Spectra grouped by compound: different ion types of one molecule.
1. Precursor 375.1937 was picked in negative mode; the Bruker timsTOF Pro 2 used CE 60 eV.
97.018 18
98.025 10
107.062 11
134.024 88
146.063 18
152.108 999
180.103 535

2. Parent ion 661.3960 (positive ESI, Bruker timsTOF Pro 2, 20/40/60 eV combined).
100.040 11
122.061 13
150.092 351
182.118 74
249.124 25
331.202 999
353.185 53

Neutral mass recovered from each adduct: 330.1955 from 375.1937 as [M+HCOO]-; 330.1944 from 661.3960 as [2M+H]+.
{"formula": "C19H26N2O3", "fragments": "from the [2M+H]+ precursor, 331.202 C19H27N2O3+; 182.118 C10H16NO2+; 150.092 C9H12NO+", "smiles": "C1CCCC(NC(=O)C2CC(=O)N(c3ccc(OCC)cc3)C2)C1"}
